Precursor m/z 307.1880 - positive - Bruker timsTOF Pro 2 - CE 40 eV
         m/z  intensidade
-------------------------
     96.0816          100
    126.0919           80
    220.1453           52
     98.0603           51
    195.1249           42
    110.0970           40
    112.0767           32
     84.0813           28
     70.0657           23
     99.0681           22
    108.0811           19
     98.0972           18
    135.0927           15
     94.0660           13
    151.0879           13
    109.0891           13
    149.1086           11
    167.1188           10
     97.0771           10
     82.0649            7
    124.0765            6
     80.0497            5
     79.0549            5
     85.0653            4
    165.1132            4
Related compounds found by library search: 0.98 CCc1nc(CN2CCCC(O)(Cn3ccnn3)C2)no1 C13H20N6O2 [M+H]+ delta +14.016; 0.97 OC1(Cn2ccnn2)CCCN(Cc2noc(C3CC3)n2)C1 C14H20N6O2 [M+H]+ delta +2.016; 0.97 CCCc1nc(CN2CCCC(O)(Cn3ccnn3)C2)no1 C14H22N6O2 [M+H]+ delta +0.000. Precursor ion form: [M+H]+. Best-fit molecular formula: C14H22N6O2. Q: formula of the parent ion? C14H23N6O2+. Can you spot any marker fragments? 84.0813 = tetrahydropyridinium (piperidine type). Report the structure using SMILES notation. CC(C)c1nc(CN2CCCC(O)(Cn3ccnn3)C2)no1. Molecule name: 1-{[5-(propan-2-yl)-1,2,4-oxadiazol-3-yl]methyl}-3-[(1H-1,2,3-triazol-1-yl)methyl]piperidin-3-ol.
